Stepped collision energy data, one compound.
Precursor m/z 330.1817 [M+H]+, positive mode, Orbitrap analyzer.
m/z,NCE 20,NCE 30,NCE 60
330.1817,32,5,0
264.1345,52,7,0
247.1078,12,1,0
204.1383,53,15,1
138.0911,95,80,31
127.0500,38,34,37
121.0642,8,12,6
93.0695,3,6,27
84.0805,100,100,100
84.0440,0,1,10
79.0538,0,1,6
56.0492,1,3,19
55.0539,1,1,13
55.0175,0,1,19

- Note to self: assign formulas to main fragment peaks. 264.1345 C13H18N3O3+, 247.1078 C13H15N2O3+, 204.1383 C13H18NO+, 138.0911 C8H12NO+, 127.0500 C5H7N2O2+, 121.0642 C8H9O+, 93.0695 C7H9+, 84.0805 C5H10N+
- Anyone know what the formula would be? C18H23N3O3
- Identify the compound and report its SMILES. COc1cnc(OC2CCN(C(=O)C3CC4C=CC3C4)CC2)nc1
